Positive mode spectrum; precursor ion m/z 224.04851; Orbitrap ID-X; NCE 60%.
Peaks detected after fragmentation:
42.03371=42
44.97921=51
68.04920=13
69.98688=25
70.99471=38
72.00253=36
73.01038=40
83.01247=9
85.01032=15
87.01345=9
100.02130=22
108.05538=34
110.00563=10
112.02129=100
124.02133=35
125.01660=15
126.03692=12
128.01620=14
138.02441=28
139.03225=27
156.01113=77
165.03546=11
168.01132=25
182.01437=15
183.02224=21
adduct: [M+H]+
neutral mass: 223.0415
precursor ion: C9H10N3O2S+
fragments: 165.03546 C7H7N3S+; 128.01620 C5H6NOS+; 100.02130 C4H6NS+
formula: C9H9N3O2S
rdbe: 7
groups: carboxylic acid, pyrazole, thiazole
smiles: Cc1nc(-c2cnn(C)c2)sc1C(=O)O
